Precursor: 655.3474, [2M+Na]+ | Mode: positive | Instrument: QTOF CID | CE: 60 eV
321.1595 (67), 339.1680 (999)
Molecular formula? C18H24N2O3
What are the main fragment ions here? 339.1680 C18H24N2NaO3+
